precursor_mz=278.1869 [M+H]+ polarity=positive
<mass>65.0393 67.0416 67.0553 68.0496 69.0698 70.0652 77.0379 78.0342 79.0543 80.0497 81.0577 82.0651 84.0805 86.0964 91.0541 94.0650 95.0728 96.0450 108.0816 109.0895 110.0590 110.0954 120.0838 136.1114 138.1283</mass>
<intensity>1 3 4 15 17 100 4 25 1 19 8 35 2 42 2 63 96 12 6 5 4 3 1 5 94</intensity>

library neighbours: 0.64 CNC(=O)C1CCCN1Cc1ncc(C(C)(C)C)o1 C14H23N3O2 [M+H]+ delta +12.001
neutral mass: 277.1790
formula: C15H23N3O2
smiles: CCCCC(C(N)=O)N1CCC(Oc2ccccn2)C1
instrument: Bruker timsTOF Pro 2
collision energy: 60 eV
ccs: 162.3
